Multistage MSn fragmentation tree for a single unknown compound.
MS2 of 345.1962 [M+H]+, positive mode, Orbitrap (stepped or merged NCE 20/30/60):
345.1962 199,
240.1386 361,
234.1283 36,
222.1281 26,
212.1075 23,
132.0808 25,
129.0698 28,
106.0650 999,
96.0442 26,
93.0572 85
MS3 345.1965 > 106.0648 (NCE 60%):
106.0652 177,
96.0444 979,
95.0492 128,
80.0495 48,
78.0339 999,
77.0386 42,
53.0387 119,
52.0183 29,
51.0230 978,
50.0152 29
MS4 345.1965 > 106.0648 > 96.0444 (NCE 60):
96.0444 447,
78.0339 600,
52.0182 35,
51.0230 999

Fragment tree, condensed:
C23H25N2O+ -(C16H17NO)-> C7H8N+
Question: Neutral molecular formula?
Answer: C23H24N2O
Question: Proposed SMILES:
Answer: CC(CCc1ccccn1)(CCc1ccccn1)C(=O)c1ccccc1
